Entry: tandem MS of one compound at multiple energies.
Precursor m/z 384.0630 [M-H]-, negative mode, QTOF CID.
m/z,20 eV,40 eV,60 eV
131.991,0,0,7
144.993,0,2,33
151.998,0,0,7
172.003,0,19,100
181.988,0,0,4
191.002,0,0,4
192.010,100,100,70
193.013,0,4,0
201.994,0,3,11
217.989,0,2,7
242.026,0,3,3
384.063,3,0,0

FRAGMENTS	201.994 C8H3F3NS-; 172.003 C7H4F2NS-
FORMULA	C16H14F3N3O3S
SMILES	Cc1cc(CNC(=O)CC2Sc3ccc(C(F)(F)F)cc3NC2=O)on1
